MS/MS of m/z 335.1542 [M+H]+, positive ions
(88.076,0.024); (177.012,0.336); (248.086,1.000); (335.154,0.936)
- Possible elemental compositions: C16H22N4O2S (+1.7 ppm), C15H24ClFN2O3 (+2.9 ppm), C15H26O6S (+5.7 ppm), C18H23ClN2O2 (+6.3 ppm), C13H18N8O3 (-9.8 ppm); 55 CHNOPSFCl formulas within 10 ppm
- Assigned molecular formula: C16H22N4O2S
- Top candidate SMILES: CC(C)(CNC(=O)c1c[nH]nc1-c1ccsc1)N1CCOCC1
- Compound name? N-[2-methyl-2-(morpholin-4-yl)propyl]-3-(thiophen-3-yl)-1H-pyrazole-4-carboxamide
- MS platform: Bruker timsTOF Pro 2
- Collision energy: 20 eV
- Collision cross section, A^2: 178.7
